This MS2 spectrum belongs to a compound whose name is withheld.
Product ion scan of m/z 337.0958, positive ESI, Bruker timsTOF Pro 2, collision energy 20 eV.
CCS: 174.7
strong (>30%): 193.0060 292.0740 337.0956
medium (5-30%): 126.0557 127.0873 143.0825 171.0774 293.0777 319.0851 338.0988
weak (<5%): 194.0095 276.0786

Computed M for [M+H]+: 337.0958 - 1.0073 = 336.0885
Accurate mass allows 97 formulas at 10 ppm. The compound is C16H17ClN2O4 (+2.5 ppm, 9 rings plus double bonds).
So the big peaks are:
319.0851 C16H16ClN2O3+, loss of water (H2O)
292.0740 C15H15ClNO3+, loss of formamide (or NH3 + CO) (CH3NO)
193.0060 C10H6ClO2+, loss of C6H12N2O2
171.0774 C7H11N2O3+, loss of C9H7ClO
143.0825 C6H11N2O2+, loss of C10H7ClO2
127.0873 C6H11N2O+, loss of C10H7ClO3
126.0557 C6H8NO2+, loss of C10H10ClNO2
Annotation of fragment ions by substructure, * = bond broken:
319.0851 *C1(C(N)=O)CCCN(C(=O)c2oc3c(Cl)cccc3c2C)C1
292.0740 *C1(O)CCCN(C(=O)c2oc3c(Cl)cccc3c2C)C1
193.0060 *C(=O)c1oc2c(Cl)cccc2c1C
171.0774 *C(=O)N1CCCC(O)(C(N)=O)C1
Best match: Cc1c(C(=O)N2CCCC(O)(C(N)=O)C2)oc2c(Cl)cccc12 [C16H17ClN2O4]
